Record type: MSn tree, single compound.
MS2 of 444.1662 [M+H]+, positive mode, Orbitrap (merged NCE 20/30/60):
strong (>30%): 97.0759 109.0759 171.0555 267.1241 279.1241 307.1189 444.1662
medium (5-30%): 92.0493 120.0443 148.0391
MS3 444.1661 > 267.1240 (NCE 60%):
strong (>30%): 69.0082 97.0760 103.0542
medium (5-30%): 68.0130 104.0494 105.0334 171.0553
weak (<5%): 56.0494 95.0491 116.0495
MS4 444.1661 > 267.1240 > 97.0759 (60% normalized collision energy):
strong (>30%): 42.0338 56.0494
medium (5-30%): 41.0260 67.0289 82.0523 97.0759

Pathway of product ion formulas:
C24H22N5O4+ -(C9H7NO3)-> C15H15N4O+ -(C10H6N2O)-> C5H9N2+
1. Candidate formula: C24H21N5O4
2. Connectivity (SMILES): Cc1cc(C)n(-c2nc(-c3ccccc3)cc(=O)n2CC(=O)Nc2ccc3c(c2)OCO3)n1
